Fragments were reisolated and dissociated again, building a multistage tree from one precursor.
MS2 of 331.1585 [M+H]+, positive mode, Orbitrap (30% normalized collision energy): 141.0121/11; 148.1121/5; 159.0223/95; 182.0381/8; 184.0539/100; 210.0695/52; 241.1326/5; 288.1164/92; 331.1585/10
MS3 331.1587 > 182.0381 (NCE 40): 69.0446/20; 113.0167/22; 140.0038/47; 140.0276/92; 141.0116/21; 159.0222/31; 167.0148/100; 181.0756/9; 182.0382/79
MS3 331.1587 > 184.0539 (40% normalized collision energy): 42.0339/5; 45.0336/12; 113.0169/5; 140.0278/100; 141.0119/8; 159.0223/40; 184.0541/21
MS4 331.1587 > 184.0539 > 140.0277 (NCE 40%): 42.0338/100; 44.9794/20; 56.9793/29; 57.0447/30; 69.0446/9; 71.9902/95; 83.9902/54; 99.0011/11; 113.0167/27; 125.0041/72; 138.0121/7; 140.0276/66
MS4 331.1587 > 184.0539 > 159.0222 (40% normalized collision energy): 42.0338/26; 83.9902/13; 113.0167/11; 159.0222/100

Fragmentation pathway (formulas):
C17H23N4OS+ -(C10H15N)-> C7H8N3OS+
C17H23N4OS+ -(C10H13N)-> C7H10N3OS+ -(C2H4O)-> C5H6N3S+
formula: C17H22N4OS
smiles: CNc1nc(C(=O)N2CCN(c3cccc(C)c3C)CC2)cs1
